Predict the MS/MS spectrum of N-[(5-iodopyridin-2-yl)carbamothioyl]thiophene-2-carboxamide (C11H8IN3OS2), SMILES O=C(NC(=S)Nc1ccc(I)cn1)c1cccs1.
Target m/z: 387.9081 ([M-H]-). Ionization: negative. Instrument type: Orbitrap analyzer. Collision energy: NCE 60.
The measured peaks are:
**Big peaks, above 30% of base peak** 41.9979 / 126.9039
**Mid-size peaks, 5-30%** 82.9953 / 57.9749
